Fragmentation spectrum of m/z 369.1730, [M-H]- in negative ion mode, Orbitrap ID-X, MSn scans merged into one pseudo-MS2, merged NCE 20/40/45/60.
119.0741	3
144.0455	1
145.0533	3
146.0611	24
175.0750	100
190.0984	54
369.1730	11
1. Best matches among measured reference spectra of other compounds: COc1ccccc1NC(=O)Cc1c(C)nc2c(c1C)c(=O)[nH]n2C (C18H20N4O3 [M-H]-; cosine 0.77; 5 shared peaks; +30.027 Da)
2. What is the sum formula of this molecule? C20H23FN4O2
3. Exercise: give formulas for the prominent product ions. 190.0984 C10H12N3O-; 175.0750 C9H9N3O-; 146.0611 C9H8NO-
4. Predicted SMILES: Cc1nc2c(c(C)c1CC(=O)NC(C)(C)c1ccc(F)cc1)c(=O)[nH]n2C
